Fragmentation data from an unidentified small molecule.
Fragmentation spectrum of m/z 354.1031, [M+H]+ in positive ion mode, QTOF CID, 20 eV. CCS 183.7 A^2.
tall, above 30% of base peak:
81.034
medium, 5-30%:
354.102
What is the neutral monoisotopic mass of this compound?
353.0946
Give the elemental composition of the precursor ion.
C17H16N5O2S+
Seeing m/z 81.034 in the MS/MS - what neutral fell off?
C12H11N5OS
Anyone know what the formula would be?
C17H15N5O2S
Unsaturation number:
13
What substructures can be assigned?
thioether, benzene ring, furan
Identify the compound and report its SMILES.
Cc1ccc(-c2nc(CSc3nncn3Cc3ccco3)no2)cc1
